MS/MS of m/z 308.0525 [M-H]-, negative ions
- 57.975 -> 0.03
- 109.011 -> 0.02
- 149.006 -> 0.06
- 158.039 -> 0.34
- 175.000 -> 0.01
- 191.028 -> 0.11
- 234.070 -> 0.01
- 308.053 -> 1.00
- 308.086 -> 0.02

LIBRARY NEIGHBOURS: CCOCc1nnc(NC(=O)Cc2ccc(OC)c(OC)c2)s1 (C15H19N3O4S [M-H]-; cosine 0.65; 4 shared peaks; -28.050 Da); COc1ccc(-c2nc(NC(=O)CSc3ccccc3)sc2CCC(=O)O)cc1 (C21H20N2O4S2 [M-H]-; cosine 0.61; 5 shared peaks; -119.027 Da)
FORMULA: C13H15N3O2S2
PRECURSOR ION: C13H14N3O2S2-
FRAGMENTS: 158.039 C5H8N3OS-
SMILES: CCOCc1nnc(NC(=O)CSc2ccccc2)s1
INSTRUMENT: Orbitrap ID-X
COLLISION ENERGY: NCE 20
